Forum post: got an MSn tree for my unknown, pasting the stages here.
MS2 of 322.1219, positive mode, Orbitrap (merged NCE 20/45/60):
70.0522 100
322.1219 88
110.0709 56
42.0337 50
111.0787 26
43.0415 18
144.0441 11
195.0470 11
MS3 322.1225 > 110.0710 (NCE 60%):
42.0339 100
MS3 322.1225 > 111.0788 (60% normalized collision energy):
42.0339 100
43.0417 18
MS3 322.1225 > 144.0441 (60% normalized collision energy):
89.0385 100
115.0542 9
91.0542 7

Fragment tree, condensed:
C15H20N3O3S+ -(C10H12O3S)-> C5H8N3+
C15H20N3O3S+ -(C10H11O3S)-> C5H9N3+
adduct: [M+H]+
formula: C15H19N3O3S
smiles: Cc1n[nH]c(C)c1NS(=O)(=O)c1ccc2c(c1)CC(C)(C)O2
